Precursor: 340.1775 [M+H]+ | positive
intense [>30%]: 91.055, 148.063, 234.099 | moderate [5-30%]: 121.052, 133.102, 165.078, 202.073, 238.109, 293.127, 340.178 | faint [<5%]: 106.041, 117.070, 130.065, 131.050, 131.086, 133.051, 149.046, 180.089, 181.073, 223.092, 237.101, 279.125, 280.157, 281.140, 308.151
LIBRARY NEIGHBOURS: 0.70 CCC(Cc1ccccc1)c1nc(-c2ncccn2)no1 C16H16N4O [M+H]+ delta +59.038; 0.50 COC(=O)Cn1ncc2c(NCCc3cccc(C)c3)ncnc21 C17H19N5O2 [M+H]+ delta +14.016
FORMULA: C18H21N5O2
GROUPS: methoxy; benzene ring; pyrimidine
SMILES: CCC(Cc1ccccc1)c1nc(-c2cnc(COC)nc2N)no1
INSTRUMENT: Bruker timsTOF Pro 2
COLLISION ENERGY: 40 eV
CCS: 184.3
